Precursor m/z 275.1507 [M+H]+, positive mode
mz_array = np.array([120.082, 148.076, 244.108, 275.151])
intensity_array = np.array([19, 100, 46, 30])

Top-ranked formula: C14H18N4O2
The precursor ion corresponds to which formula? C14H19N4O2+
Which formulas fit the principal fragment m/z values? 244.108 C13H14N3O2+, 148.076 C9H10NO+, 120.082 C8H10N+
Output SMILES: CCCc1nnc(NCc2ccc(C(=O)NC)cc2)o1
Instrument: Bruker timsTOF Pro 2
Which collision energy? 20 eV
CCS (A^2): 171.4
